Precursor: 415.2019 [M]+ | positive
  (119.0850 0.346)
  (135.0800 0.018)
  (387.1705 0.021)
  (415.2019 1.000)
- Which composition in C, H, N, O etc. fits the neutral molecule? C26H27N2O3+
- Which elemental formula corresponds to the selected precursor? C26H27N2O3+
- Superclass/class: Organoheterocyclic compounds > Benzopyrans > 1-benzopyrans
- Translate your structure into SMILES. CCOC(=O)c1ccccc1-c1c2ccc(=[N+](C)C)cc-2oc2cc(N(C)C)ccc12
- Known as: tetramethylrhodamine ethyl ester(1+)
- Instrument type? Orbitrap ID-X
- CE: 20% (normalized)
